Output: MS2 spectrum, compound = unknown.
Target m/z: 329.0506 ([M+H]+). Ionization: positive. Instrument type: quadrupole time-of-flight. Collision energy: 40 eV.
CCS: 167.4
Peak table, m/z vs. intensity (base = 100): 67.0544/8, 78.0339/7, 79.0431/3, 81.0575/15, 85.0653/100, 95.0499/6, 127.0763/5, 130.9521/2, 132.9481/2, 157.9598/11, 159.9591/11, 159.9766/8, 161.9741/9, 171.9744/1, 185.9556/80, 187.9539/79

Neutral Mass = 328.0423
Precursor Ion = C13H18BrN2O3+
Fragments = 185.9556 C6H5BrNO+; 159.9766 C5H7BrN+; 157.9598 C5H5BrN+; 85.0653 C5H9O+; 81.0575 C5H7N+
Formula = C13H17BrN2O3
Rdbe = 6
Groups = ester, amide, methoxy, aryl bromide
Smiles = COC(=O)CC(NC(=O)c1cc(Br)cn1C)C1CC1
